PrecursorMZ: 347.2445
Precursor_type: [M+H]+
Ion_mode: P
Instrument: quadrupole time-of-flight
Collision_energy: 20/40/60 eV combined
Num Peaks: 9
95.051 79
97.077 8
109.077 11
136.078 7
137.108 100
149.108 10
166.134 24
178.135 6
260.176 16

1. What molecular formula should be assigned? C19H30N4O2
2. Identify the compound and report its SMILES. Cc1ccc(C(CNCc2cn(C)nc2C(C)C)N2CCOCC2)o1
